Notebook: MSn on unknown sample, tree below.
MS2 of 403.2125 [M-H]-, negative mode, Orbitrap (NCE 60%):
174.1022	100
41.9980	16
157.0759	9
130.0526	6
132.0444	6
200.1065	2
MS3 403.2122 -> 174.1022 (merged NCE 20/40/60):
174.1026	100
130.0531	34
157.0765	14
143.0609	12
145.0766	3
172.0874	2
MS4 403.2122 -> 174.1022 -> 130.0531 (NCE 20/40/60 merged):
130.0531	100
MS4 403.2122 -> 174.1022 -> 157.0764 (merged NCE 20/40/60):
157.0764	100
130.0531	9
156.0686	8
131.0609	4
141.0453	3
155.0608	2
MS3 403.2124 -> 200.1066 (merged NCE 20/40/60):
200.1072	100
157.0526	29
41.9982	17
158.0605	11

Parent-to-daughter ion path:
C24H27N4O2- -(C13H15O2)-> C11H12N4-
1. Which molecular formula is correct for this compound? C24H28N4O2
2. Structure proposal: [nH]1c(CCCNC(=O)C(CC(C)C)N2Cc3ccccc3C2=O)nc2ccccc12
